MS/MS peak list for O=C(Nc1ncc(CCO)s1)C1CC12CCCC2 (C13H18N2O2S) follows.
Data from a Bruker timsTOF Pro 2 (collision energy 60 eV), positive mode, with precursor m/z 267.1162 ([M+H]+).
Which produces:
DOMINANT [above 30% of base peak]: 114.0250 [C4H6N2S+]	127.0328 [C5H7N2S+]	145.0433 [C5H9N2OS+]
INTERMEDIATE [5-30%]: 67.0417 [C4H5N+]	67.0548 [C5H7+]	77.0389 [C6H5+]	79.0547 [C6H7+]	85.0106	95.0859 [C7H11+]	96.9981 [C4H3NS+]	100.0215 [C4H6NS+]
MINOR [below 5%]: 72.0031	81.0453	81.0695 [C6H9+]	86.0064 [C3H4NS+]	87.0138	91.0537 [C7H7+]	93.0701 [C7H9+]	113.0177 [C4H5N2S+]
Collision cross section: 165.5
